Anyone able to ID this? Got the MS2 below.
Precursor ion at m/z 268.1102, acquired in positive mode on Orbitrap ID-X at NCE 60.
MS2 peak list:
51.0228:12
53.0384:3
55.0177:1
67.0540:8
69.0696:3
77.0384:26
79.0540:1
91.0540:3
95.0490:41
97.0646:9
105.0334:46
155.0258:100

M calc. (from [M+H]+): 268.1102 - 1.0073 = 267.1029 Da
formula_candidates=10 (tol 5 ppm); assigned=C14H18ClNO2; error=+1.2 ppm; rdbe=6
Fragment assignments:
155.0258 C8H8ClO+, loss of C6H11NO
105.0334 C7H5O+, loss of C7H14ClNO
95.0490 C6H7O+, loss of C8H12ClNO
77.0384 C6H5+, loss of C8H14ClNO2; phenyl
51.0228 C4H3+, loss of C10H16ClNO2
Product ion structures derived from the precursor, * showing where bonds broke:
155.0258 *Cc1ccc(OC)c(Cl)c1
105.0334 *c1ccc(OC)c(*)c1
95.0490 *C(=O)C1CC1(C)C
Result: (1S)-N-[(3-chloro-4-methoxyphenyl)methyl]-2,2-dimethylcyclopropane-1-carboxamide | C14H18ClNO2 | COc1ccc(CNC(=O)C2CC2(C)C)cc1Cl
